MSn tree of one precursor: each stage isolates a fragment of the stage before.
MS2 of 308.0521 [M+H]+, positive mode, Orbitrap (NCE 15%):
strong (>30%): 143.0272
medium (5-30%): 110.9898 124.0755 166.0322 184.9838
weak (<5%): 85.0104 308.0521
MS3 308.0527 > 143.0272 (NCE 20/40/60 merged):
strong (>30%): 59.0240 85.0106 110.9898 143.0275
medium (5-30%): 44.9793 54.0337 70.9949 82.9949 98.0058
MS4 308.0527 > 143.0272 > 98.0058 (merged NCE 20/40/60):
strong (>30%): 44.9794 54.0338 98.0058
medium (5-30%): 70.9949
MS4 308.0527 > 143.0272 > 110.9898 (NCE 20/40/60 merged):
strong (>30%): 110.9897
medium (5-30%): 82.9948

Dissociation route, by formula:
C13H14N3O2S2+ -(C8H7NOS)-> C5H7N2OS+ -(CH3NO)-> C4H4NS+
C13H14N3O2S2+ -(C8H7NOS)-> C5H7N2OS+ -(H4N2)-> C5H3OS+
- Write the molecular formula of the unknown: C13H13N3O2S2
- Structure, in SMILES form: C(=O)(NNC(=S)Nc1ccc(OC)cc1)c1cccs1
